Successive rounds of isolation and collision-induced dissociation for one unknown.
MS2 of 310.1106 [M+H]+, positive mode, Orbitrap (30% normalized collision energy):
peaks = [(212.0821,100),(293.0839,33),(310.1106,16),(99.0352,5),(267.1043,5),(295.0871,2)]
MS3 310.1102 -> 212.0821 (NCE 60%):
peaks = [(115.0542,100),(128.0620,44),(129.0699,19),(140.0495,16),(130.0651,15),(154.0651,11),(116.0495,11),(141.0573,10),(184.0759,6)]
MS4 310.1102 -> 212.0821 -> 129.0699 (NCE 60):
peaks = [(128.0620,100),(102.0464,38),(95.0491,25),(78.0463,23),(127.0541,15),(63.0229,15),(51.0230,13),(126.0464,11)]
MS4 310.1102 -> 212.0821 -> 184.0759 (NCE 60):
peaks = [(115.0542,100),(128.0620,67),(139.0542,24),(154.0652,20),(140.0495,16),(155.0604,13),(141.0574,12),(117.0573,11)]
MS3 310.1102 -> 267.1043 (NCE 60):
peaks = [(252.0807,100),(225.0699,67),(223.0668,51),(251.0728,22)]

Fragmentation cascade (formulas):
C16H13FN5O+ -(C4H3FN2)-> C12H10N3O+ -(N2)-> C12H10NO+
C16H13FN5O+ -(CHNO)-> C15H12FN4+
Based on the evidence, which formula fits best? C16H12FN5O
Give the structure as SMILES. CC1(c2ncncc2F)NC(=O)c2cc(-c3cn[nH]c3)ccc21
